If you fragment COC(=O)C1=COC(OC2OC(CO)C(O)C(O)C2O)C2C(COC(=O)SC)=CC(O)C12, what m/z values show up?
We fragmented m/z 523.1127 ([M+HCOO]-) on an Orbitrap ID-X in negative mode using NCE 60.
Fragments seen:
strong (>30%): 44.9976
medium (5-30%): 59.0132 71.0132 89.0237 101.0238 147.0443
weak (<5%): 68.9976 85.0288 113.0238 119.0496 121.0288 191.0339
